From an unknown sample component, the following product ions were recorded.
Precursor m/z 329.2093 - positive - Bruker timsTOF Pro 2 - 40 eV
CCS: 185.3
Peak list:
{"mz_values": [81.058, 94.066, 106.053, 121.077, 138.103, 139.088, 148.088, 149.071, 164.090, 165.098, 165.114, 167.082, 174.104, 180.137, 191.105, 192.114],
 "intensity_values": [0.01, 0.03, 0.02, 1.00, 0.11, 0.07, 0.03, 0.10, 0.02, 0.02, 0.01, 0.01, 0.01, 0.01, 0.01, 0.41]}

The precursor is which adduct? [M+H]+. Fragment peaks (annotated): 192.114 C10H14N3O+; 138.103 C7H12N3+; 121.077 C7H9N2+. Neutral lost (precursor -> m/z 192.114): C7H11N3. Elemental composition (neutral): C17H24N6O. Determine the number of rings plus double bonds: 9. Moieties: amide; aniline nitrogen; pyridine. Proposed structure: CC(C)c1nnc2n1CCN(C(=O)c1cc(N(C)C)ccn1)C2C.
